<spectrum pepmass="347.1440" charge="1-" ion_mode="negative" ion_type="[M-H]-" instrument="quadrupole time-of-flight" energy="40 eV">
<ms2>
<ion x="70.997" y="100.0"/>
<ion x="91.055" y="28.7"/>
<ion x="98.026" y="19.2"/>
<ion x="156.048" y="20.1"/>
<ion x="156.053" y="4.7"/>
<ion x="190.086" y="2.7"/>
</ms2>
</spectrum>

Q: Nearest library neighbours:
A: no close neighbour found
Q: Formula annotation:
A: C18H24N2O3S
Q: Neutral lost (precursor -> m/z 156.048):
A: C11H13NO2
Q: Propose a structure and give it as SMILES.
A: COC(C)c1nc(C)c(C(=O)NC(C)C(O)Cc2ccccc2)s1
Q: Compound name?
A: N-(3-hydroxy-4-phenylbutan-2-yl)-2-(1-methoxyethyl)-4-methyl-1,3-thiazole-5-carboxamide
